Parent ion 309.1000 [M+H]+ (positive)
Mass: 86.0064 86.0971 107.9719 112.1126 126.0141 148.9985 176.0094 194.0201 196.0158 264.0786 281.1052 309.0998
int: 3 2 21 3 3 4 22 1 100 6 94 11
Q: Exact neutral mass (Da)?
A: 308.0919
Q: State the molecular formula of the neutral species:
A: C11H15F3N4OS
Q: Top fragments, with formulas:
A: 281.1052 C10H16F3N4S+; 264.0786 C10H13F3N3S+; 196.0158 C5H5F3N3S+; 176.0094 C5H4F2N3S+; 112.1126 C7H14N+
Q: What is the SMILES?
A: n1c(C(F)(F)F)nsc1N1CCNC(=O)C1CC(C)C
Q: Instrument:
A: Bruker timsTOF Pro 2
Q: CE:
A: 20/40/60 eV combined
Q: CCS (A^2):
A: 164.4
